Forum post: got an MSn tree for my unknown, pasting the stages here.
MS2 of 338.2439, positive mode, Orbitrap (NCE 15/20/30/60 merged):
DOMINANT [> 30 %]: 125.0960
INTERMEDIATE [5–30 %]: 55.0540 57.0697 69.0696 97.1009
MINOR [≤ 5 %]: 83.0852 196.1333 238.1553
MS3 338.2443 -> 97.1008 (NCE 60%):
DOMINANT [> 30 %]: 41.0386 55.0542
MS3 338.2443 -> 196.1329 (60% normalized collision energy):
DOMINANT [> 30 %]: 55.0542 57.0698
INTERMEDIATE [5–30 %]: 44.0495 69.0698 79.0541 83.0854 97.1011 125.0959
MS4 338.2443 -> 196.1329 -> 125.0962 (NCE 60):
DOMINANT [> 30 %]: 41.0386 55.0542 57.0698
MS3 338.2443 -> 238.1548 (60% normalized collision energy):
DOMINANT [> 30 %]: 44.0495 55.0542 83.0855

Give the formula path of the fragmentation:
C18H32N3O3+ -(C11H19N3O3)-> C7H13+
C18H32N3O3+ -(C6H12O)-> C12H20N3O2+
1. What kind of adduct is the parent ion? [M+H]+
2. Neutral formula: C18H31N3O3
3. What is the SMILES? CC(C)COC(C)c1noc(CN(C)C(=O)C2C(C)(C)C2(C)C)n1
